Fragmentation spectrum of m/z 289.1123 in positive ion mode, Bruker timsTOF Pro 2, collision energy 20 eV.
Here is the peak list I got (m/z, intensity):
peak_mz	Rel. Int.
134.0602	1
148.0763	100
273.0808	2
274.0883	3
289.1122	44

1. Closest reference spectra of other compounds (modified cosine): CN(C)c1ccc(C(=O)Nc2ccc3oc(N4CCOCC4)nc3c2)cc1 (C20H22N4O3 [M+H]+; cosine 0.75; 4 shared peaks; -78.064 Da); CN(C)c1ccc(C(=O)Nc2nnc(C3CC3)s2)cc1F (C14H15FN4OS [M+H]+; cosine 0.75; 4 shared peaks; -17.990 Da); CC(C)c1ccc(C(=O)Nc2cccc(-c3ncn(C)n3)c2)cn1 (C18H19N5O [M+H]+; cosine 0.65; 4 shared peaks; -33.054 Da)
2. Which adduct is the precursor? [M+H]+
3. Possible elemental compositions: C14H16N4OS (+1.9 ppm), C11H23ClFO3P (-2.5 ppm), C9H16F4N4S (+6.4 ppm), C15H17N2O2P (+7.8 ppm); 37 CHNOPSFCl formulas within 10 ppm
4. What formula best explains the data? C14H16N4OS
5. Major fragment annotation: 274.0883 C13H14N4OS+, 148.0763 C9H10NO+
6. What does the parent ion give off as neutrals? CH3 (a methyl radical) to 274.0883
7. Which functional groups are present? amide, aniline nitrogen, benzene ring
8. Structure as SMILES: CN(C)c1ccc(C(=O)Nc2nnc(C3CC3)s2)cc1
